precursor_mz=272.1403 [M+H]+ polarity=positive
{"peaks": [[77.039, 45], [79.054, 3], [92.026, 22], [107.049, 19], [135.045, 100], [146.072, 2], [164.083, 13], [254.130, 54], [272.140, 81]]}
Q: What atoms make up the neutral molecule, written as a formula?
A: C15H17N3O2
Q: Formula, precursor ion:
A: C15H18N3O2+
Q: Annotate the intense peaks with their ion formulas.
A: 254.130 C15H16N3O+, 135.045 C8H7O2+, 77.039 C6H5+
Q: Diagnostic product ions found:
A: 135.045 = methylenedioxybenzyl or methoxybenzoyl; 77.039 = phenyl
Q: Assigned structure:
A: COc1ccc(C(=O)Nc2[nH]nc(C3CC3)c2C)cc1
Q: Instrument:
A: Bruker timsTOF Pro 2
Q: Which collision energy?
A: stepped 20/40/60 eV
Q: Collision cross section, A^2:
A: 166.2
